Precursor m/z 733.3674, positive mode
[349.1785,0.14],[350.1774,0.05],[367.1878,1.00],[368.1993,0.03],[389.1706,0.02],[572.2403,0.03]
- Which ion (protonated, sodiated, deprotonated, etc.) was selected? [2M+H]+
- Identify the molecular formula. C19H22N6O2
- Predicted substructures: amide, alcohol, benzene ring, pyrazole
- Inferred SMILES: C1C(Cn2cccn2)CC(NC(=O)Cc2ccc(-n3cnnc3)cc2)C1O
- Instrument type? Bruker timsTOF Pro 2
- Energy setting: 40 eV
- CCS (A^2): 205.9
